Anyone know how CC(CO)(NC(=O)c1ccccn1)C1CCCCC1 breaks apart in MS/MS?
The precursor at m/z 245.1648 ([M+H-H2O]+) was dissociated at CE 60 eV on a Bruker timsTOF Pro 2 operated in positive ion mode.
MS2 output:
abundant [>30%]: 78.0344
less abundant [5-30%]: 81.0704 / 105.0448 / 79.0544 / 77.0400
low abundance [<5%]: 67.0543
